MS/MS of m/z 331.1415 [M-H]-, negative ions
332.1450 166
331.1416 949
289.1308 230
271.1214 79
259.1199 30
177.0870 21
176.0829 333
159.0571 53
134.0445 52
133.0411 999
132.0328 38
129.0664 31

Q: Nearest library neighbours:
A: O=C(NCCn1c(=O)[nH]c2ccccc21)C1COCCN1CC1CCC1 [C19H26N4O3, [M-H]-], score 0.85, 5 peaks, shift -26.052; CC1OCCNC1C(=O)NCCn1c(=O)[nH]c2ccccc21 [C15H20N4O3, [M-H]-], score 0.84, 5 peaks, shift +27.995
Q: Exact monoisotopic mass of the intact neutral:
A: 332.1485
Q: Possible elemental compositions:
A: C16H20N4O4 (+1.0 ppm), C9H17F5N8 (-2.6 ppm), C18H24ClF3 (-9.3 ppm); 50 CHNOPSFCl formulas within 10 ppm
Q: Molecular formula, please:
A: C16H20N4O4
Q: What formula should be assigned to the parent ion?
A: C16H19N4O4-
Q: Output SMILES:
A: CC(=O)N1CCOCC1C(=O)NCCn1c(=O)[nH]c2ccccc21
Q: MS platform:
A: Bruker timsTOF Pro 2
Q: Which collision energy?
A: stepped 20/40/60 eV
Q: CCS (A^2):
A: 176.4
